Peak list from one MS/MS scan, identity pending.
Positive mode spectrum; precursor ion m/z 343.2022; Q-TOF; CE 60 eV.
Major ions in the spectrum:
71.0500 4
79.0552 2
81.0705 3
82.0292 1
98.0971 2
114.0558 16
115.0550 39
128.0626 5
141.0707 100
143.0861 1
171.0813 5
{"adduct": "[M+H]+", "formula": "C20H26N2O3", "smiles": "COc1ccc2ccccc2c1CNC(=O)N1CCC(OC)CC1C"}
